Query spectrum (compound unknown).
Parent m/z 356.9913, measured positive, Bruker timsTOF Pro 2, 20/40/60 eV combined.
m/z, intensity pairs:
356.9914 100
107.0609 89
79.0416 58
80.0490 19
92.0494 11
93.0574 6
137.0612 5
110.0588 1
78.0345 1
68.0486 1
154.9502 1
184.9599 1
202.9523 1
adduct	[M+H]+
formula	C13H13BrN2O3S
smiles	COc1cc(S(=O)(=O)NCc2cccnc2)ccc1Br
